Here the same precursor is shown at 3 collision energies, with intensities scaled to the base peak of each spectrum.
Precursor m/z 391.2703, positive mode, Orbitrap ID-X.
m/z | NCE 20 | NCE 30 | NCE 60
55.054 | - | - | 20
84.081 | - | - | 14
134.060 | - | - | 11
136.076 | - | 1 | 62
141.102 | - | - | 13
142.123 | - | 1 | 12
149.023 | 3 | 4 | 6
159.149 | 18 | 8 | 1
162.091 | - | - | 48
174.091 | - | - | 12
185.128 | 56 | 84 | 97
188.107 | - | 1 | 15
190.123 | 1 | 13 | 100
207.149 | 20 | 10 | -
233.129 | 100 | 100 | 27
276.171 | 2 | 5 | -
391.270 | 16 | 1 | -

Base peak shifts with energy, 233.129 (C13H17N2O2+) first, then 190.123 (C12H16NO+) at the top of the ramp.
Adduct	[M+H]+
Formula	C21H34N4O3
Smiles	COc1ccccc1N1CCC(NC(=O)NCCN2CCOC(C)(C)C2)CC1
